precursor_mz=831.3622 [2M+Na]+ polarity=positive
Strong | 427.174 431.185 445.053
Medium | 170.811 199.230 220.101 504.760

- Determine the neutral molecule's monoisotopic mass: 404.1848
- Formula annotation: C23H24N4O3
- Top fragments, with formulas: 427.174 C23H24N4NaO3+
- MS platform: Bruker timsTOF Pro 2
- Collision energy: 40 eV
- CCS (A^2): 270.6
